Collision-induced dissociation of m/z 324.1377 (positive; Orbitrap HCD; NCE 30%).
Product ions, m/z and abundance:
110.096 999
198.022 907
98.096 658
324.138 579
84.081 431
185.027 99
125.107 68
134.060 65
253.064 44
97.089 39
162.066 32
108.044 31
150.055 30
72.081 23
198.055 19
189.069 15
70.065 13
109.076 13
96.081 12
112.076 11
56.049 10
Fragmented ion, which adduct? [M+H]+. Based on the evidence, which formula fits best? C15H21N3O3S. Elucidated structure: CC(=O)Nc1ccc(S(=O)(=O)N2CC(N3CCCC3)C2)cc1.
